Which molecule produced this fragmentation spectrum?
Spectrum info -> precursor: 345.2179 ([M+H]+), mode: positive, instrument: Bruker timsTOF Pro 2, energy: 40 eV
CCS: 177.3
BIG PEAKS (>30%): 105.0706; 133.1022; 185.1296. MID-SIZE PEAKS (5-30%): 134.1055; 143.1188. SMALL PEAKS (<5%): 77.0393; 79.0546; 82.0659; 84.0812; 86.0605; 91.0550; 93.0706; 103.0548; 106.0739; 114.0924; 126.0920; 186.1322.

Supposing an [M+H]+ ion, M works out to 345.2179 - 1.0073 = 344.2106 Da.
27 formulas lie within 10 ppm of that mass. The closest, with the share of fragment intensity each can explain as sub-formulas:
C20H28N2O3 +1.8 ppm, 99%
C14H29N6O2P +4.8 ppm, 99%
C13H25FN8O2 +6.3 ppm, 99%
C17H32N2O3S -8.0 ppm, 99%
Result: C20H28N2O3 (+1.8 ppm, RDBE 8). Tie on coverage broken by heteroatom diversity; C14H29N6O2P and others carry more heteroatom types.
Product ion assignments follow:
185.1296 C9H17N2O2+, loss of C11H12O
143.1188 C7H15N2O+, loss of C13H14O2
133.1022 C10H13+, loss of C10H16N2O3
86.0605 C4H8NO+, loss of C16H21NO2
82.0659 C5H8N+, loss of C15H21NO3
Fragments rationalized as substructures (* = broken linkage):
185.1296 *N1CCC2OCCN(C(C)=O)C2C1
143.1188 *N1CCC2OCCN(*)C2C1
133.1022 *C(C)(C)c1ccccc1C
86.0605 *CCN(*)C(C)=O
Output: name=1-{4-acetyl-octahydro-2H-pyrido[4,3-b][1,4]oxazin-6-yl}-2-methyl-2-(2-methylphenyl)propan-1-one; formula=C20H28N2O3; smiles=N1(C(C)=O)CCOC2CCN(C(=O)C(C)(C)c3ccccc3C)CC21
